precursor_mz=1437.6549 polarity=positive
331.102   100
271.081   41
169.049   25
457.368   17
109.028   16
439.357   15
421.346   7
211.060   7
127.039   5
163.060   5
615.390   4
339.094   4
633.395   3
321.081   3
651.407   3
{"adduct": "[M+H]+", "neutral_mass": "1436.6460", "formula": "C67H104O33", "class": "Lipids and lipid-like molecules / Prenol lipids", "np_class": "Terpenoids; Triterpenoids; Oleanane triterpenoids", "name": "soyasaponin Ab", "smiles": "CC(=O)OCC1OC(OC2C(O)COC(OC3C(O)C(C)(C)CC4C5=CCC6C7(C)CCC(OC8OC(C(=O)O)C(O)C(O)C8OC8OC(CO)C(O)C(O)C8OC8OC(CO)C(O)C(O)C8O)C(C)(CO)C7CCC6(C)C5(C)CCC43C)C2O)C(OC(C)=O)C(OC(C)=O)C1OC(C)=O", "reported_from": "Glycine max", "instrument": "Orbitrap ID-X", "collision_energy": "NCE 15"}
